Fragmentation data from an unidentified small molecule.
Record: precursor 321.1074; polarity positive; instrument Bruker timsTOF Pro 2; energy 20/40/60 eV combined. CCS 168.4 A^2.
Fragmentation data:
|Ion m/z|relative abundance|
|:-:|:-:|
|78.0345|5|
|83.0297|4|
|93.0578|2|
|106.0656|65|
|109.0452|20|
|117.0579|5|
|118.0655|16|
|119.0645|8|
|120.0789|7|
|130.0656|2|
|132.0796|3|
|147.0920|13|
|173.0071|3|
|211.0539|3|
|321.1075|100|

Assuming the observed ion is [M+H]+, M is 321.1074 - 1.0073 = 320.1001 Da.
Elemental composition C16H17FN2O2S (+2.0 ppm, RDBE 9), picked from 68 formulas within 10 ppm.
Interpretation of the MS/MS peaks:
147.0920 C9H11N2+, loss of C7H7FO2S
120.0789 C8H10N+, loss of C8H8FNO2S
118.0655 C8H8N+, loss of C8H10FNO2S
109.0452 C7H6F+, loss of C9H12N2O2S; fluorobenzyl
106.0656 C7H8N+, loss of C9H10FNO2S
Interpreted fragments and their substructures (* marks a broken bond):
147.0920 *N1CCC(c2ccccn2)C1
109.0452 *c1ccc(F)cc1C
Hence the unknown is Cc1cc(F)ccc1S(=O)(=O)N1CCC(c2ccccn2)C1, corresponding to C16H17FN2O2S.
